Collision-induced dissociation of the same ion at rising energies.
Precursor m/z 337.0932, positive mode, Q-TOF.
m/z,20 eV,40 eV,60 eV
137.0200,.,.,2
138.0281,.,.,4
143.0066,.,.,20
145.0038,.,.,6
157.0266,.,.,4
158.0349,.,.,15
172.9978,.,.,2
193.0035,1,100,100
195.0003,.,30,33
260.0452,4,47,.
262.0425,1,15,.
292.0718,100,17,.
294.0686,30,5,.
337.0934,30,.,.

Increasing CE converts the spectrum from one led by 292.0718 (C13H14ClF3NO+) to one led by 193.0035 (C8H5ClF3+).
1. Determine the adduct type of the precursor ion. [M+H]+
2. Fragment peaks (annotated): 292.0718 C13H14ClF3NO+, 260.0452 C12H10ClF3N+, 193.0035 C8H5ClF3+
3. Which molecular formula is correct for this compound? C14H16ClF3N2O2
4. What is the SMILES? COC1CC(C(N)=O)N(Cc2cc(C(F)(F)F)ccc2Cl)C1
